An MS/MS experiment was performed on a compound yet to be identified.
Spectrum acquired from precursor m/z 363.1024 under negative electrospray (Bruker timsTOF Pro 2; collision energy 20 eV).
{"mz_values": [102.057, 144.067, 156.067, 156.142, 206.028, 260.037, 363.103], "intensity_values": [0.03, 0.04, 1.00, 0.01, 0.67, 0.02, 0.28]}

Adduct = [M-H]-
Neutral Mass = 364.1093
Precursor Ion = C17H19N2O5S-
Fragments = 206.028 C10H8NO2S-; 156.067 C7H10NO3-; 144.067 C6H10NO3-
Formula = C17H20N2O5S
Rdbe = 9
Groups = carboxylic acid, amide, sulfonamide, benzene ring
Smiles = CC(C)(NC(=O)CCNS(=O)(=O)c1ccc2ccccc2c1)C(=O)O
Name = 2-methyl-2-[3-(naphthalene-2-sulfonamido)propanamido]propanoic acid
